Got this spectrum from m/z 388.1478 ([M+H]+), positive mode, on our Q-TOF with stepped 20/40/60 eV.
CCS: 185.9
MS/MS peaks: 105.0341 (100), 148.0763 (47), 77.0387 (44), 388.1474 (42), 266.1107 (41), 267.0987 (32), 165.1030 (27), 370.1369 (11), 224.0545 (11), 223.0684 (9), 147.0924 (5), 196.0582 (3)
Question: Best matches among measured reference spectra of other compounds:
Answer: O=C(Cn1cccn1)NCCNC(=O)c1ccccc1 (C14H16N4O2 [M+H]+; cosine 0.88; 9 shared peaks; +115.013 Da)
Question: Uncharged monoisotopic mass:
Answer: 387.1394
Question: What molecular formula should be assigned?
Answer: C20H19F2N3O3
Question: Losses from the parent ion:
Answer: H2O (water) to 370.1369
Question: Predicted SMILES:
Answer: O=C1C(C(=O)NCCNC(=O)c2ccccc2)CCN1c1ccc(F)c(F)c1
